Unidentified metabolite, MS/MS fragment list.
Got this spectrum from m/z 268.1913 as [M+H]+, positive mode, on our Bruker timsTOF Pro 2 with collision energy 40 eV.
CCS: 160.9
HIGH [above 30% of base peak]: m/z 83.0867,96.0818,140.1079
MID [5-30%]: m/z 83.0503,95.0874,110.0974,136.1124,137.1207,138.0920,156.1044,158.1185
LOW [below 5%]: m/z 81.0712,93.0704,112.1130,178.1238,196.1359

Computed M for [M+H]+: 268.1913 - 1.0073 = 267.1840
Considering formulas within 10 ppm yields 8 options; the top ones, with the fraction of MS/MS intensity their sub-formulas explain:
C8H25N7OS -0.4 ppm, 23%
C15H25NO3 +2.2 ppm, 100%
C13H22FN5 -7.1 ppm, 89%
C8H22FN7O2 +7.9 ppm, 25%
C13H22FN5 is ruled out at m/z 83.0503, a fragment that C15H25NO3 explains as C5H7O+.
We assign C15H25NO3, which fits the MS/MS peaks best (+2.2 ppm; RDBE = 4).
MS2 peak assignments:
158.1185 C8H16NO2+, loss of C7H10O
140.1079 C8H14NO+, loss of C7H12O2
138.0920 C8H12NO+, loss of C7H14O2
110.0974 C7H12N+, loss of C8H14O3
96.0818 C6H10N+, loss of C9H16O3
83.0867 C6H11+, loss of C9H15NO3
83.0503 C5H7O+, loss of C10H19NO2
For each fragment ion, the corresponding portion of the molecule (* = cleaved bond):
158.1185 *N1CCCC(CCC(=O)O)C1
110.0974 *CCC1CCCN(*)C1
96.0818 *CC1CCCN(*)C1
83.0867 *C1(CC)CCC1
The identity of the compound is CCC1(C(=O)N2CCCC(CCC(=O)O)C2)CCC1, formula C15H25NO3.
